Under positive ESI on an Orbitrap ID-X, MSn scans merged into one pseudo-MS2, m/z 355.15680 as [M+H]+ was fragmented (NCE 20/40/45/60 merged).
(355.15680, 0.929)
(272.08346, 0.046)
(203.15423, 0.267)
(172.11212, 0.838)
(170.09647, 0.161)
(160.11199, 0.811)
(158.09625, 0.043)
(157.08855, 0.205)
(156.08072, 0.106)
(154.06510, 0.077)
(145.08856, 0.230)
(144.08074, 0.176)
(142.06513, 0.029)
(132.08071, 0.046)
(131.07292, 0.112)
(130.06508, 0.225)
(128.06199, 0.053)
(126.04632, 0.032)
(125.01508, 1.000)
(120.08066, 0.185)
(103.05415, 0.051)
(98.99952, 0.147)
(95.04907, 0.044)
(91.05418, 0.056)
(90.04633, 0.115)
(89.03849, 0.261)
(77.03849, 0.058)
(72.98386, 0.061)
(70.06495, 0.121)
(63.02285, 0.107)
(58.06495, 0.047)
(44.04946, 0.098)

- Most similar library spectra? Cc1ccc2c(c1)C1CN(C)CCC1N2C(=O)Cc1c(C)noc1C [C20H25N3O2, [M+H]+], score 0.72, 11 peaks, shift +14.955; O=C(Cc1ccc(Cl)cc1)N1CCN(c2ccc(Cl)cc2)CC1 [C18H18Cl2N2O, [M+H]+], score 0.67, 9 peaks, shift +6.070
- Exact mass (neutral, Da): 354.1499
- What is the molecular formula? C21H23ClN2O
- Precursor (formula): C21H24ClN2O+
- Which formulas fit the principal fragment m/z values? 203.15423 C13H19N2+, 172.11212 C12H14N+, 160.11199 C11H14N+, 125.01508 C7H6Cl+, 89.03849 C7H5+
- Elucidated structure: Cc1ccc2c(c1)C1CN(C)CCC1N2C(=O)Cc1ccc(Cl)cc1
